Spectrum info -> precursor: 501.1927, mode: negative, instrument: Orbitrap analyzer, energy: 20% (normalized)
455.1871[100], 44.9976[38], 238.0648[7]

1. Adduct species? [M+HCOO]-
2. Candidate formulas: C20H22F2N10O (-0.3 ppm), C22H28N6O3S (+0.3 ppm), C18H30F6O6 (-0.4 ppm), C20H30F2N6S2 (+0.8 ppm); 100 CHNOPSFCl formulas within 5 ppm
3. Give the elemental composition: C22H28N6O3S
4. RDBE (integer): 12
5. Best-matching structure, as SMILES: CCC(C)n1nnc2cc(S(=O)(=O)N3CCC(C(=O)NCc4cccnc4)CC3)ccc21
6. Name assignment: 1-{[1-(BUTAN-2-YL)-1H-1,2,3-BENZOTRIAZOL-5-YL]SULFONYL}-N-[(PYRIDIN-3-YL)METHYL]PIPERIDINE-4-CARBOXAMIDE
